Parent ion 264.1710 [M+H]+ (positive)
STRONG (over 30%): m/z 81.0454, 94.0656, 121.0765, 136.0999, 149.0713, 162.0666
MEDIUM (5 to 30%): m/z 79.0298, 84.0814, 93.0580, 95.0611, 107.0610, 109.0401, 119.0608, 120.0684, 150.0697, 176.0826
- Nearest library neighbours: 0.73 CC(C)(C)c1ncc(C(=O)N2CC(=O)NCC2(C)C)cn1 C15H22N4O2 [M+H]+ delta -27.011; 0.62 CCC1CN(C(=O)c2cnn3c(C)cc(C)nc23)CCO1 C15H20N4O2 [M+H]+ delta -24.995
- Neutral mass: 263.1634
- Provide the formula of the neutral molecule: C14H21N3O2
- Identify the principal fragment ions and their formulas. 136.0999 C8H12N2+, 121.0765 C7H9N2+, 81.0454 C4H5N2+
- Write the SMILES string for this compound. COCC1CCN1C(=O)c1cnc(C(C)(C)C)nc1
- MS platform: Bruker timsTOF Pro 2
- Collision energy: 60 eV
- Collision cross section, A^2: 164.6
